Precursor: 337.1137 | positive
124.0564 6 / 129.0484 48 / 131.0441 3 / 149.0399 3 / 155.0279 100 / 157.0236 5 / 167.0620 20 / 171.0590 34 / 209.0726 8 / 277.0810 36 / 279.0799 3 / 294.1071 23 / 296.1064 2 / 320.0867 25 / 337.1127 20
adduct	[M+H]+
formula	C15H17FN4O2S
fragments	277.0810 C14H14FN2OS+; 155.0279 C6H7N2OS+; 129.0484 C5H9N2S+
groups	amide; urea; benzene ring; thiazole; aryl fluoride
smiles	c1cccc(F)c1C(CC(=O)Nc1nc(C)c(C)s1)NC(N)=O
name	3-(carbamoylamino)-N-(4,5-dimethyl-1,3-thiazol-2-yl)-3-(2-fluorophenyl)propanamide
instrument	Bruker timsTOF Pro 2
collision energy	20 eV
ccs	178.4
